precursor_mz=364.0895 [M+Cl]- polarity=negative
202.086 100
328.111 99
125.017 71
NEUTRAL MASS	329.1198
FORMULA	C17H19N3O2S
FRAGMENTS	328.111 C17H18N3O2S-, 202.086 C12H12NO2-
NEUTRAL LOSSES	ClH (hydrogen chloride) to 328.111
GROUPS	amide, benzene ring, thiophene
SMILES	O=C(CCC(=O)Nc1ccc(C)c(C)c1)NN=Cc1cccs1
INSTRUMENT	Orbitrap ID-X
COLLISION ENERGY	NCE 15
